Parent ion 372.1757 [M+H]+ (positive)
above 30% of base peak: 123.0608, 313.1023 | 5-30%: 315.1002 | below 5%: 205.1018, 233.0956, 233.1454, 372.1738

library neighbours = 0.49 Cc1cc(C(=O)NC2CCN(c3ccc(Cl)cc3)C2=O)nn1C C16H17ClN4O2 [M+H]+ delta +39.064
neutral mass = 371.1679
formula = C17H26FN3O3S
smiles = CCN(C)S(=O)(=O)N1CCC(C(=O)NCc2ccc(C)c(F)c2)CC1
instrument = Bruker timsTOF Pro 2
collision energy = 20 eV
ccs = 184.4
